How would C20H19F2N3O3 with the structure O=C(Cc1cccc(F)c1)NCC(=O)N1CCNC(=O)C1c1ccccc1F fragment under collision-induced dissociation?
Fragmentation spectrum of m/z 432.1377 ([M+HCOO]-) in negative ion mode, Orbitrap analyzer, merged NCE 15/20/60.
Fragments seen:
strong (>30%): 386.1320 [C20H18F2N3O3-] 192.0461 [C10H7FNO2-] 41.9981 [CNO-] 44.9978 343.1259 [C19H17F2N2O2-]
medium (5-30%): 233.0726 109.0455 [C7H6F-] 135.0246 [C8H4FO-] 207.0933
weak (<5%): 148.0563 [C9H7FN-] 131.0372 [C8H5NO-] 193.0775 366.1248 [C20H17FN3O3-] 132.0450 [C8H6NO-]
